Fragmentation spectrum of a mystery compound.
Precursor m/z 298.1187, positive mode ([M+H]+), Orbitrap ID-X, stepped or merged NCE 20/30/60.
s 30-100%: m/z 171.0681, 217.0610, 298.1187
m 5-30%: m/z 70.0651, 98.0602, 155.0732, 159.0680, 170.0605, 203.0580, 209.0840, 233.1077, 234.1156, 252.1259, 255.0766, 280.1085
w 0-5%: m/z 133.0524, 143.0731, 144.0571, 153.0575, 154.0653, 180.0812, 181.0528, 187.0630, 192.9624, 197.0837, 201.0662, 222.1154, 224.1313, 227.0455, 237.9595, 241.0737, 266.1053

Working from [M+H]+: M = 298.1187 - 1.0073 = 297.1114 Da.
How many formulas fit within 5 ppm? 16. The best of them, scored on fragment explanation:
C16H15N3O3 +0.3 ppm, 99%
C8H17ClFN7O2 -0.7 ppm, 64%
C14H17F2N3S +1.0 ppm, 44%
C13H19ClF3NO +2.3 ppm, 45%
C10H16N7O2P +3.7 ppm, 40%
m/z 234.1156 is explained by C16H15N3O3 as C16H14N2+; no subformula of C8H17ClFN7O2 matches it.
We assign C16H15N3O3, which fits the MS/MS peaks best (+0.3 ppm; RDBE = 11).
Explained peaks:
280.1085 C16H14N3O2+, loss of water (H2O)
255.0766 C14H11N2O3+, loss of C2H5N
252.1259 C16H16N2O+, loss of a nitro radical (NO2)
234.1156 C16H14N2+, loss of H2NO3
233.1077 C16H13N2+, loss of H3NO3
209.0840 C14H11NO+, loss of C2H5N2O2
159.0680 C10H9NO+, loss of C6H7N2O2
155.0732 C11H9N+, loss of C5H7N2O3
98.0602 C5H8NO+, loss of C11H8N2O2
Fragmentation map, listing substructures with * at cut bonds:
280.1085 *[N+](=O)c1ccc(-c2cc(C(=O)C=CN(C)C)ccn2)cc1
255.0766 *C=CC(=O)c1ccnc(-c2ccc([N+](=O)[O-])cc2)c1
252.1259 *c1ccc(-c2cc(C(=O)C=CN(C)C)ccn2)cc1
209.0840 *C=CC(=O)c1ccnc(-c2ccc(*)cc2)c1
Best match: CN(C)C=CC(=O)c1ccnc(-c2ccc([N+](=O)[O-])cc2)c1 [C16H15N3O3]
